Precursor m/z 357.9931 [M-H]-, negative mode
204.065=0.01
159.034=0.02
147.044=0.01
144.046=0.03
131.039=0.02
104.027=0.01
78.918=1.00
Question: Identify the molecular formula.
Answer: C13H14BrNO6
Question: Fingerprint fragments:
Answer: 78.918 = bromide
Question: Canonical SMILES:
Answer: COCCN(CC(=O)O)C(=O)c1cc(Br)c2c(c1)OCO2
Question: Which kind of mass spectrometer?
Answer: Bruker timsTOF Pro 2
Question: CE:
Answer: 60 eV
Question: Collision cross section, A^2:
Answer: 240.9
